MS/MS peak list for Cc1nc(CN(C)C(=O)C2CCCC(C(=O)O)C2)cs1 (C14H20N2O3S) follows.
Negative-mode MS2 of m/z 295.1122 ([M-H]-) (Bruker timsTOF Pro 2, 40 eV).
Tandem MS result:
S over 30% at m/z 98.007 [C4H4NS-], 140.108 [C8H14NO-], 141.050 [C6H9N2S-], 153.057 [C8H9O3-], 210.095 [C11H16NOS-].
M 5 to 30% at m/z 74.009, 100.023 [C4H6NS-], 107.049 [C7H7O-], 107.059, 109.068, 142.032, 195.070.
CCS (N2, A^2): 174.7
